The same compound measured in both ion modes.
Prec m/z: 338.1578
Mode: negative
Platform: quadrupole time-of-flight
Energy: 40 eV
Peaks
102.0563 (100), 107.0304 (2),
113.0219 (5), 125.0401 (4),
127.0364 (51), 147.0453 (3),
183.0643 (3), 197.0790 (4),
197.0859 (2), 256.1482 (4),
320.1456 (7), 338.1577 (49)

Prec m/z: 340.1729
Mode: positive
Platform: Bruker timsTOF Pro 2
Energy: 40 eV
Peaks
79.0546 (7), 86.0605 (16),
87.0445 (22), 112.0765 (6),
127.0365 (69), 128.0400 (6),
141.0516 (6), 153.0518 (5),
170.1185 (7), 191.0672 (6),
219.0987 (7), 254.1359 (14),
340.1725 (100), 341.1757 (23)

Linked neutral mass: 339.1651 from 338.1578 as [M-H]-, 339.1656 from 340.1729 as [M+H]+
1. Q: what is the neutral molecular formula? C18H23F2NO3
2. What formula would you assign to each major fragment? from the [M+H]+ precursor, 254.1359 C14H18F2NO+, 219.0987 C14H13F2+, 127.0365 C7H5F2+, 87.0445 C4H7O2+, 86.0605 C4H8NO+
3. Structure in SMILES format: O=C(O)CCCN1C2CCC1CC(O)(Cc1ccc(F)cc1F)C2
